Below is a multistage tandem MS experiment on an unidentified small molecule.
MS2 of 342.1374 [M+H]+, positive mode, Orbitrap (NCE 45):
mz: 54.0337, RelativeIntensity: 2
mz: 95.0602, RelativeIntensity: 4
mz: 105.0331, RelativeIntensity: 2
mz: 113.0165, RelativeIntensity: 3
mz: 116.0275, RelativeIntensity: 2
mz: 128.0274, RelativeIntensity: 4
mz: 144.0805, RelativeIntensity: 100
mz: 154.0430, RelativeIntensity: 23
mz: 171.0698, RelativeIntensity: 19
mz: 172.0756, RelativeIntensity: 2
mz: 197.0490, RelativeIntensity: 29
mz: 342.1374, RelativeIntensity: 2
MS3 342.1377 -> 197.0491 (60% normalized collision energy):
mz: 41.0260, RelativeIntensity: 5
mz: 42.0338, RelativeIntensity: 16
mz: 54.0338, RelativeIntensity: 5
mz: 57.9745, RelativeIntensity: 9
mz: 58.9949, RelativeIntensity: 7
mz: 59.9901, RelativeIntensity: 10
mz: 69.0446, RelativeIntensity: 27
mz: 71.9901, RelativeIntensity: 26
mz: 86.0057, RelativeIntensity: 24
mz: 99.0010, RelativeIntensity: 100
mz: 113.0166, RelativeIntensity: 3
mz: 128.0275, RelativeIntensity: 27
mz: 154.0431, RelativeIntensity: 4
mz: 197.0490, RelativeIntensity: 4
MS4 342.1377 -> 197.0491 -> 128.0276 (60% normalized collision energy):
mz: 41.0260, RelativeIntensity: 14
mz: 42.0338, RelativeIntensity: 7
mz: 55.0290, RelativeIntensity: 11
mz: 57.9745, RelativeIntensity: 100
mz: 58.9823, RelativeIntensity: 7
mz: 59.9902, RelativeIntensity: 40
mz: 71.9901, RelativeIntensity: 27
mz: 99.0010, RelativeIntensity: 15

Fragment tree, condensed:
C17H20N5OS+ -(C10H11N)-> C7H9N4OS+ -(C3H3NO)-> C4H6N3S+
Based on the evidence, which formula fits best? C17H19N5OS. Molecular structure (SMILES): Cc1nnc(N2CC(NC(=O)Cc3cn(C)c4ccccc34)C2)s1. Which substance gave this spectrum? N-[1-(5-methyl-1,3,4-thiadiazol-2-yl)azetidin-3-yl]-2-(1-methyl-1H-indol-3-yl)acetamide.
